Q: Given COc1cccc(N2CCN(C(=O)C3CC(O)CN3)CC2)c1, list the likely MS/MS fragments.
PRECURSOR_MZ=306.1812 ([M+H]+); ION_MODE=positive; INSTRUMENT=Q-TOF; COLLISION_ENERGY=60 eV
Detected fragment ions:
strong (>30%): 68.0500 86.0607 150.0922
medium (5-30%): 135.0689 119.0737 107.0740 118.0658 148.0764 106.0662 134.0617 108.0576 117.0590
weak (<5%): 193.1354 133.0531 120.0453 80.0504 91.0550
Ion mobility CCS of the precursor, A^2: 170.1
